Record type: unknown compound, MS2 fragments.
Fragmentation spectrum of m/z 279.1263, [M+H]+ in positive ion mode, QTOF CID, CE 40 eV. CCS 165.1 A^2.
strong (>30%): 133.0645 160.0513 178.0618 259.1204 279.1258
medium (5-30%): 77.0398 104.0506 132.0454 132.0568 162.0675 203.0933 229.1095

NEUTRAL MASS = 278.1179
PRECURSOR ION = C13H16FN4O2+
FRAGMENTS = 259.1204 C13H15N4O2+, 203.0933 C10H11N4O+, 132.0454 C5H7FNO2+, 104.0506 C4H7FNO+
NEUTRAL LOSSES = FH (hydrogen fluoride) to 259.1204
FORMULA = C13H15FN4O2
RDBE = 8
GROUPS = amide, alcohol, benzene ring, pyrrolidine
SMILES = Cn1nnc2ccc(C(=O)N3CC(F)CC3CO)cc21
